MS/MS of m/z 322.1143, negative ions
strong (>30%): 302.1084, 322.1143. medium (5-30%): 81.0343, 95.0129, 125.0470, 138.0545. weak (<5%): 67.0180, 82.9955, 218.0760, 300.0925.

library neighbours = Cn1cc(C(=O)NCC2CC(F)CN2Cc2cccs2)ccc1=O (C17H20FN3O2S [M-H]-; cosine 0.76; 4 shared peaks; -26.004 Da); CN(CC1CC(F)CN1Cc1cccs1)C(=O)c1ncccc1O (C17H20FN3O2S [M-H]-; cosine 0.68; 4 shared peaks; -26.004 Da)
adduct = [M-H]-
neutral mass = 323.1216
candidate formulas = C14H18FN5OS (-0.1 ppm), C14H24ClFNO2P (-0.4 ppm), C9H21F3N3O4P (-1.9 ppm), C13H22FNO5S (+4.0 ppm), C11H19ClF5N3 (+8.7 ppm); 41 CHNOPSFCl formulas within 10 ppm
formula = C14H18FN5OS
groups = amide, tertiary amine, pyrrolidine, thiophene
smiles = CN(CC1CC(F)CN1Cc1cccs1)C(=O)c1nc[nH]n1
instrument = Bruker timsTOF Pro 2
collision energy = stepped 20/40/60 eV
ccs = 174.8
